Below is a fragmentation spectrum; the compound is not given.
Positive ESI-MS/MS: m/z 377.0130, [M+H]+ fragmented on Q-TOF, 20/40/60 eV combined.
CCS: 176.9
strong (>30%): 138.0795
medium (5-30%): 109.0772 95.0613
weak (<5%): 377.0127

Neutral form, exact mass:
376.0051
Parent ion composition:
C14H15Cl2N2O4S+
Peak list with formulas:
138.0795 C7H10N2O+; 109.0772 C6H9N2+; 95.0613 C5H7N2+
Note: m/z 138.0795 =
C7H10N2O+
Anyone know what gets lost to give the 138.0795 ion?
C7H5Cl2O3S
Candidate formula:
C14H14Cl2N2O4S
Rings/DBs:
8
Functional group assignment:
methoxy, aniline nitrogen, sulfonamide, benzene ring, pyridine, aryl chloride
Inferred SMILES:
COc1cc(Cl)c(S(=O)(=O)Nc2c(C)ccn(C)c2=O)cc1Cl
